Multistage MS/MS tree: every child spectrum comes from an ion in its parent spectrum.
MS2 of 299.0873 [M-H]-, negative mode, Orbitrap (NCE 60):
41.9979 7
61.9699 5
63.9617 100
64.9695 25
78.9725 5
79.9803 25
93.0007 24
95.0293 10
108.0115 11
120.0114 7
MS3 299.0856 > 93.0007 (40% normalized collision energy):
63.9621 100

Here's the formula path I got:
C13H16FN2O3S- -(C11H11FN2O)-> C2H5O2S-
{"formula": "C13H17FN2O3S", "smiles": "C1C(NS(=O)(=O)CC)CCN1C(=O)c1ccc(F)cc1", "name": "N-[1-(4-FLUOROBENZOYL)PYRROLIDIN-3-YL]ETHANE-1-SULFONAMIDE"}
